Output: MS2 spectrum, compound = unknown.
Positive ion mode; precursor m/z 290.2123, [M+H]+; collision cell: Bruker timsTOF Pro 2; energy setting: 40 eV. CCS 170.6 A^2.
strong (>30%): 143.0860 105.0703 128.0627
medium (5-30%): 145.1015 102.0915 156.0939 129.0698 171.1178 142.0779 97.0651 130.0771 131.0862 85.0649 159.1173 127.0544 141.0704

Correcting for [M+H]+, the parent compound comes out at 290.2123 - 1.0073 = 289.2050 Da.
7 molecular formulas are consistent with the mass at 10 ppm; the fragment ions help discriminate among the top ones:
C18H27NO2 +2.9 ppm, 94%
C11H24FN7O +8.3 ppm, 36%
C13H25F2N5 -9.6 ppm, 20%
Record: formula C18H27NO2; mass accuracy +2.9 ppm; RDBE 6; chosen by fragment support.
Taking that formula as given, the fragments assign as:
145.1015 C11H13+, loss of C7H15NO2
143.0860 C11H11+, loss of C7H17NO2
128.0627 C10H8+, loss of C8H20NO2
105.0703 C8H9+, loss of C10H19NO2
102.0915 C5H12NO+, loss of C13H16O
Compound: C(=O)(CC(C)C)NCC1(c2ccccc2C)CCOCC1; Formula: C18H27NO2
